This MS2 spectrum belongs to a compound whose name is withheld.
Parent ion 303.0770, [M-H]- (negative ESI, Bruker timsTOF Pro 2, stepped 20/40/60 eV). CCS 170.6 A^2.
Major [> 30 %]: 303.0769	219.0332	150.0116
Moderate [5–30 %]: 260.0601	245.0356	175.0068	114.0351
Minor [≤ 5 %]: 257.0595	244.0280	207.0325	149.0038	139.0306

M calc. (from [M-H]-): 303.0770 + 1.0073 = 304.0843 Da
Searched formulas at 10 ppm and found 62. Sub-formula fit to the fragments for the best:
C8H10F2N8O3 -0.4 ppm, 100%
C13H13ClN6O +1.1 ppm, 100%
C12H13N6O2P +1.7 ppm, 100%
Both C13H13ClN6O and C8H10F2N8O3 account for the product ions equally. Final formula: C13H13ClN6O (+1.1 ppm, RDBE 10).
Key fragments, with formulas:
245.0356 C10H6ClN6-, loss of C3H6O
219.0332 C11H8ClN2O-, loss of C2H4N4
175.0068 C9H4ClN2-, loss of C4H8N4O
150.0116 C8H5ClN-, loss of C5H7N5O
114.0351 C8H4N-, loss of C5H8ClN5O
Name: 5-chloro-N-[1-(1-methyl-1H-1,2,3,4-tetrazol-5-yl)ethyl]-1H-indole-2-carboxamide; Formula: C13H13ClN6O; SMILES: CC(NC(=O)c1cc2cc(Cl)ccc2[nH]1)c1nnnn1C
Some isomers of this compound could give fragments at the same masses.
